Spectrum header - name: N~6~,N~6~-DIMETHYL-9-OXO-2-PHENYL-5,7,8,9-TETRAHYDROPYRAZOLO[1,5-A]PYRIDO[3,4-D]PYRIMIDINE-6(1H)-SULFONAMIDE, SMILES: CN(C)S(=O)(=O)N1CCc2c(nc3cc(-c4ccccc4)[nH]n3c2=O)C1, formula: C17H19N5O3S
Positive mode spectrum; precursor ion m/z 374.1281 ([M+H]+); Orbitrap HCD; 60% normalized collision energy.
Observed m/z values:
{69.0330, 21%}
{209.0581, 15%}
{210.1022, 31%}
{237.0889, 42%}
{237.1136, 86%}
{238.0971, 24%}
{248.0816, 20%}
{265.1083, 100%}
